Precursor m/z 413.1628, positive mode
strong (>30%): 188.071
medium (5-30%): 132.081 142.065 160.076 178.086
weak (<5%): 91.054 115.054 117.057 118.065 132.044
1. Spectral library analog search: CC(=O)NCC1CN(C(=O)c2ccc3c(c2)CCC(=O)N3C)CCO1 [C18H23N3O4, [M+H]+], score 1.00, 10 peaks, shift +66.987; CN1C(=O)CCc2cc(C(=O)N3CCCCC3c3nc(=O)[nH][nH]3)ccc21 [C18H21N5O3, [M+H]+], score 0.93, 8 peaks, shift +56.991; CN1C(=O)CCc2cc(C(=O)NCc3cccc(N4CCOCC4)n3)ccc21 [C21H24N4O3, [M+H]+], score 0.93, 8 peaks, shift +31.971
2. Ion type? [M+H]+
3. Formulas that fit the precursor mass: C23H25ClN2O3 (+0.4 ppm), C14H18F6N8 (-0.8 ppm), C22H30Cl2O3 (-4.1 ppm); 78 CHNOPSFCl formulas within 5 ppm
4. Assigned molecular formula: C23H25ClN2O3
5. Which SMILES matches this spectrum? CN1C(=O)CCc2cc(C(=O)NCC3(c4ccc(Cl)cc4)CCOCC3)ccc21
6. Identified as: N-{[4-(4-chlorophenyl)oxan-4-yl]methyl}-1-methyl-2-oxo-1,2,3,4-tetrahydroquinoline-6-carboxamide
7. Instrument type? Orbitrap ID-X
8. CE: 60% (normalized)
